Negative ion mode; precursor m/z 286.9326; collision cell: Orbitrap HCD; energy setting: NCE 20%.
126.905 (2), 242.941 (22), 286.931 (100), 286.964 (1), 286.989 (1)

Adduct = [M-H]-
Formula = C8H5IN2O2
Smiles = c1(I)c[nH]c2cc(C(=O)O)cnc12
